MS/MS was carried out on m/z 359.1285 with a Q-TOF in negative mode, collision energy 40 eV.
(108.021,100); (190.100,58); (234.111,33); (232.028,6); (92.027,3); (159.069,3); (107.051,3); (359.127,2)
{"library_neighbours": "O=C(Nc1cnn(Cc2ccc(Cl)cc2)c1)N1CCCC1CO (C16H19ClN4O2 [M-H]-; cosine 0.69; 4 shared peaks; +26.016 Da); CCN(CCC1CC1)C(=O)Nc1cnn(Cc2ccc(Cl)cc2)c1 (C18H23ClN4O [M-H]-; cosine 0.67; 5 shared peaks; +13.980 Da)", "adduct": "[M-H]-", "candidate_formulas": "C13H24ClF3N4S (-1.3 ppm), C18H21ClN4O2 (+1.3 ppm), C16H26ClN2O3P (-3.3 ppm), C18H23F3O2S (-3.6 ppm), C13H19ClF2N8 (-8.7 ppm); 92 CHNOPSFCl formulas within 10 ppm", "formula": "C18H21ClN4O2", "fragments": "234.111 C11H14N4O2-; 232.028 C11H7ClN3O-; 159.069 C8H7N4-; 108.021 C4H2N3O-", "smiles": "O=C(Nc1cnn(Cc2ccc(Cl)cc2)c1)N1CCC2(CCOC2)C1", "name": "N-{1-[(4-chlorophenyl)methyl]-1H-pyrazol-4-yl}-2-oxa-7-azaspiro[4.4]nonane-7-carboxamide"}
